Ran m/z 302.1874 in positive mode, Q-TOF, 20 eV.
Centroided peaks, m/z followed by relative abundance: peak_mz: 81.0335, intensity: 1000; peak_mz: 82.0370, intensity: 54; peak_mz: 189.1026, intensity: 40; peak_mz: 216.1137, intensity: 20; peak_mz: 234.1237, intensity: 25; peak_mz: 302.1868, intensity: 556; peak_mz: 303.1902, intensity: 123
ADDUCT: [M+H]+
FORMULA: C17H23N3O2
RDBE: 8
SMILES: Cc1cc(C)n(CC(=O)N(Cc2ccco2)C2CCCC2)n1
NAME: N-cyclopentyl-2-(3,5-dimethyl-1H-pyrazol-1-yl)-N-[(furan-2-yl)methyl]acetamide
